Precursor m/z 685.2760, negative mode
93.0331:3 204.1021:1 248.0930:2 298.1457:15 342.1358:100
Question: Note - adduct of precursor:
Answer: [2M-H]-
Question: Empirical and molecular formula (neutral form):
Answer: C19H21NO5
Question: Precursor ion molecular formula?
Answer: C38H41N2O10-
Question: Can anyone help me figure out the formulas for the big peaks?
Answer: 342.1358 C19H20NO5-; 298.1457 C18H20NO3-; 93.0331 C6H5O-
Question: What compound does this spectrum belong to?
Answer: 3-methyl-1-[5-methyl-4-(phenoxymethyl)furan-2-carbonyl]pyrrolidine-3-carboxylic acid
Question: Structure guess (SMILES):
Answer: O(Cc1cc(C(=O)N2CCC(C)(C(=O)O)C2)oc1C)c1ccccc1
Question: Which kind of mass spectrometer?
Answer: Bruker timsTOF Pro 2
Question: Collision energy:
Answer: 40 eV
Question: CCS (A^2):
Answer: 255.6
